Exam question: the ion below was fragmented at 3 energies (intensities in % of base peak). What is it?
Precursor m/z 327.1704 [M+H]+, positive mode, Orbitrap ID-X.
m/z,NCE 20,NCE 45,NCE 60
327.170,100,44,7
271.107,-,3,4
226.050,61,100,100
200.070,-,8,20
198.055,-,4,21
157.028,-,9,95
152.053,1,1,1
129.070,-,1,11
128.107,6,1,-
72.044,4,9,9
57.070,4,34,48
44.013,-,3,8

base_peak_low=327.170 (C19H23N2O3+); base_peak_high=226.050 (C13H8NO3+)
Give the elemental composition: C19H22N2O3. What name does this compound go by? N-BUTYL-N-ETHYL-1-METHYL-4-OXO-1H,4H-CHROMENO[4,3-B]PYRROLE-2-CARBOXAMIDE. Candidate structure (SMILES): CCCCN(CC)C(=O)c1cc2c(=O)oc3ccccc3c2n1C.
